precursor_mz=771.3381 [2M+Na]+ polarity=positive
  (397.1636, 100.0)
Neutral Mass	374.1743
Formula	C22H22N4O2
Instrument	Bruker timsTOF Pro 2
Collision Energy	stepped 20/40/60 eV
Ccs	277.5
